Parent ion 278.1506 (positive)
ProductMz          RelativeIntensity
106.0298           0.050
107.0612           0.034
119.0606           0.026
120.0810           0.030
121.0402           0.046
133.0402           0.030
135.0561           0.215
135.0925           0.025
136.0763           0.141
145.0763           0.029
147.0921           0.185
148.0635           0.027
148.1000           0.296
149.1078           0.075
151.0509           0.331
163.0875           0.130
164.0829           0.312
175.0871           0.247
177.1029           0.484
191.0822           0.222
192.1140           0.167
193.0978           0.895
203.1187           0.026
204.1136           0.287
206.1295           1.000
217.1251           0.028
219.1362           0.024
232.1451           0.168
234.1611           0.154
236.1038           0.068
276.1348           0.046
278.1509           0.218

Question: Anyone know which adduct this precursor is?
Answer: [M+H]+
Question: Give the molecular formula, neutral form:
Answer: C14H19N3O3
Question: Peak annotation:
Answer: 206.1295 C11H16N3O+, 193.0978 C10H13N2O2+, 177.1029 C10H13N2O+, 164.0829 C8H10N3O+, 148.1000 C9H12N2+
Question: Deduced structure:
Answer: CC(C(=O)O)N(C)C(=O)c1ccc(N2CCCC2)nc1
Question: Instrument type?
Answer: Bruker timsTOF Pro 2
Question: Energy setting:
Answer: 40 eV
Question: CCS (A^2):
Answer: 170.4
